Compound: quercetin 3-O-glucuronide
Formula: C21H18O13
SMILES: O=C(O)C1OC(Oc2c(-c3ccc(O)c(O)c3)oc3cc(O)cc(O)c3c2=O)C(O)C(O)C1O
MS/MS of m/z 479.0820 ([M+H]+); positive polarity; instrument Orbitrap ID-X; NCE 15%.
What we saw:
159.0290 3 C6H7O5+
163.0392 11 C9H7O3+
303.0502 100 C15H11O7+
325.0918 5
479.0811 2 C21H19O13+
